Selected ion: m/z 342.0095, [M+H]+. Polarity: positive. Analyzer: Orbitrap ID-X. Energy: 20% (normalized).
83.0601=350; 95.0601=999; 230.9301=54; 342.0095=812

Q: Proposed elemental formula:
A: C12H12IN3O
Q: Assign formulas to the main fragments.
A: 230.9301 C7H4IO+, 95.0601 C5H7N2+, 83.0601 C4H7N2+
Q: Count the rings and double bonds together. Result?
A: 8
Q: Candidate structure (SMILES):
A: Ic1cccc(C(=O)NCc2cnn(C)c2)c1
